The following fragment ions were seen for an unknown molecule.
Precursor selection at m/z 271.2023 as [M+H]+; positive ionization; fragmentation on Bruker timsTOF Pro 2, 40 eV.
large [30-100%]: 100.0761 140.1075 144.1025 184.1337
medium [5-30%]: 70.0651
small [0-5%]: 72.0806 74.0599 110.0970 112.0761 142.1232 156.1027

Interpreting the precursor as [M+H]+ gives M = 271.2023 - 1.0073, i.e. 270.1950 Da.
Mass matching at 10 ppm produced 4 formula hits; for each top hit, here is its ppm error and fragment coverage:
C14H26N2O3 +2.5 ppm, 99%
C12H23FN6 -6.7 ppm, 3%
C14H26F4 -7.6 ppm, 0%
C7H23FN8O2 +8.2 ppm, 0%
Second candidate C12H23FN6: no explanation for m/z 144.1025. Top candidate C14H26N2O3: C7H14NO2+.
The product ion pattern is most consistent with C14H26N2O3 (mass error +2.5 ppm, RDBE 3).
Subformula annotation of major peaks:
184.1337 C10H18NO2+, loss of morpholine (C4H9NO)
144.1025 C7H14NO2+, loss of C7H13NO
140.1075 C8H14NO+, loss of C6H13NO2
112.0761 C6H10NO+, loss of C8H17NO2
100.0761 C5H10NO+, loss of C9H17NO2; methylene-morpholinium
70.0651 C4H8N+, loss of C10H19NO3
Compound: OC(CN1CCOCC1)CN1CCOC2(CCC2)C1; Formula: C14H26N2O3
